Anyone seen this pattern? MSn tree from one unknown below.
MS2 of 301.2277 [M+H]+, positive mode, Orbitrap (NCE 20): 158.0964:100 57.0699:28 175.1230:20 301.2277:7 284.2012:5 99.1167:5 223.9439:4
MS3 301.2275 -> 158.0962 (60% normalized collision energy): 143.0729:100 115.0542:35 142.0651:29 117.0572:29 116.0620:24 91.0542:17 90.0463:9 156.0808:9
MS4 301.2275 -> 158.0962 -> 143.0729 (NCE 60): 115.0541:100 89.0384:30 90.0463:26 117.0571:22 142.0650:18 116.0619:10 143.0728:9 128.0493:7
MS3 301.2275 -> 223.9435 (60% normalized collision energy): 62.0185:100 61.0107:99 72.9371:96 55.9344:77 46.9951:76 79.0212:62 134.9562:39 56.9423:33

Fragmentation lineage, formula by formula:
C19H29N2O+ -(C8H17NO)-> C11H12N+ -(CH3)-> C10H9N+
Candidate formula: C19H28N2O. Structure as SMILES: CCCC(CCC)C(=O)NCCc1c[nH]c2ccc(C)cc12. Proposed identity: N-[2-(5-methyl-1H-indol-3-yl)ethyl]-2-propylpentanamide.
